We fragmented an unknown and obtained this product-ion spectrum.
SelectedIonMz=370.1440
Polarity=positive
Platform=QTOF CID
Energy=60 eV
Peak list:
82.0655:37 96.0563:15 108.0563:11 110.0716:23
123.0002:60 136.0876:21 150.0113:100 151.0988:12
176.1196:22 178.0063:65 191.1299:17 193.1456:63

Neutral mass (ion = [M+H]+): 370.1440 - 1.0073 = 369.1367 Da.
Got 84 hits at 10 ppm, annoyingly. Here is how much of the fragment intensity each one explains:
C17H19N7OS -1.2 ppm, 100%
C11H18F3N7O4 -1.4 ppm, 100%
C19H20ClN5O +2.9 ppm, 100%
Tied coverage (C19H20ClN5O / C17H19N7OS). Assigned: C19H20ClN5O | +2.9 ppm | RDBE 12
Formulas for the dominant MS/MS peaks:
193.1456 C10H17N4+, loss of C9H4ClNO
191.1299 C10H15N4+, loss of C9H6ClNO
178.0063 C9H5ClNO+, loss of C10H16N4
150.0113 C8H5ClN+, loss of C11H16N4O
136.0876 C7H10N3+, loss of C12H11ClN2O
110.0716 C5H8N3+, loss of C14H13ClN2O
108.0563 C5H6N3+, loss of C14H15ClN2O
96.0563 C4H6N3+, loss of C15H15ClN2O
82.0655 C5H8N+, loss of C14H13ClN4O
We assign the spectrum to 3-chloro-2-[4-(4-cyclopropyl-4H-1,2,4-triazol-3-yl)piperidine-1-carbonyl]-1H-indole, formula C19H20ClN5O, SMILES O=C(c1[nH]c2ccccc2c1Cl)N1CCC(c2nncn2C2CC2)CC1.
